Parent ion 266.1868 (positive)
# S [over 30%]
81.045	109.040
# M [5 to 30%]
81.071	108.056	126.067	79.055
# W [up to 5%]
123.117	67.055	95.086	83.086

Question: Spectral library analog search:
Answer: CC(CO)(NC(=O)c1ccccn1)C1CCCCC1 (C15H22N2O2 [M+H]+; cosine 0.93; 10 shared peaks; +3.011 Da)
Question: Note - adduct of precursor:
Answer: [M+H]+
Question: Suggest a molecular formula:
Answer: C14H23N3O2
Question: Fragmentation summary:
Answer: 126.067 C5H8N3O+, 109.040 C5H5N2O+, 108.056 C5H6N3+, 81.071 C6H9+, 81.045 C4H5N2+, 79.055 C6H7+
Question: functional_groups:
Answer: amide, alcohol, pyrazole
Question: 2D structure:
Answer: CC(CO)(NC(=O)Cc1ccn[nH]1)C1CCCCC1
Question: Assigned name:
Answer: N-(2-cyclohexyl-1-hydroxypropan-2-yl)-2-(1H-pyrazol-5-yl)acetamide
Question: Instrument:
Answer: Bruker timsTOF Pro 2
Question: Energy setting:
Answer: 40 eV
Question: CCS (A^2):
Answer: 163.2
